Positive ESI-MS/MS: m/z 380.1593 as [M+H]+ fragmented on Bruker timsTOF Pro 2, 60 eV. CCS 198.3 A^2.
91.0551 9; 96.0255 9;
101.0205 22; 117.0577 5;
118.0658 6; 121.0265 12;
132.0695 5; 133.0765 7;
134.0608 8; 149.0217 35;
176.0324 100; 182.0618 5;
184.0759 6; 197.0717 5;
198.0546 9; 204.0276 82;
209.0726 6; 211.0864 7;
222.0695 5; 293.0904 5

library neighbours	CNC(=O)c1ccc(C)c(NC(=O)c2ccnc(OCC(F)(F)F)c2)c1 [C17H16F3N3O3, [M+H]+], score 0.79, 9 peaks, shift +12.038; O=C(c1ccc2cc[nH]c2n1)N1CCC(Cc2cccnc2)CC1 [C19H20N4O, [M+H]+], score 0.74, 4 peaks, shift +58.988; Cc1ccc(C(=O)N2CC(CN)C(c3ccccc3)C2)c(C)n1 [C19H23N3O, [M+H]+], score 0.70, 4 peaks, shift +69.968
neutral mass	379.1508
candidate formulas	C20H24F2NO2P (+2.0 ppm), C10H22F4N7O2P (+3.0 ppm), C19H20F3N3O2 (+3.3 ppm), C12H25F4N5S2 (+8.6 ppm), C13H25ClF3N3O4 (+9.1 ppm); 95 CHNOPSFCl formulas within 10 ppm
formula	C19H20F3N3O2
precursor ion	C19H21F3N3O2+
smiles	CCCN1Cc2cccc(NC(=O)c3ccnc(OCC(F)(F)F)c3)c2C1
